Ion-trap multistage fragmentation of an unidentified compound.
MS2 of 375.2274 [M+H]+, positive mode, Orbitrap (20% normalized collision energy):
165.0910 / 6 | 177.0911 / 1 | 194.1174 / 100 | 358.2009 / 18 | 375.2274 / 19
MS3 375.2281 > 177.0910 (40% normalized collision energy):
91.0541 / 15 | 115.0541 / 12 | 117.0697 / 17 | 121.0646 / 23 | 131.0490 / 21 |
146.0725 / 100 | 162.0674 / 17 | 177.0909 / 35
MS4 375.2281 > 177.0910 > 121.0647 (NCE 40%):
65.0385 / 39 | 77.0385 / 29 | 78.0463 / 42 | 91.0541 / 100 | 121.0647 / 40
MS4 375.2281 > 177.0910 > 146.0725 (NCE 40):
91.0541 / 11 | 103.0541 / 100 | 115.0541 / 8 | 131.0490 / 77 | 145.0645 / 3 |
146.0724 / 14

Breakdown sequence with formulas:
C21H31N2O4+ -(C10H18N2O2)-> C11H13O2+ -(C3H4O)-> C8H9O+
C21H31N2O4+ -(C10H18N2O2)-> C11H13O2+ -(CH3O)-> C10H10O+
formula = C21H30N2O4
smiles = COc1cc(CCN)c(Cc2cc(OC)c(OC)cc2CCN)cc1OC
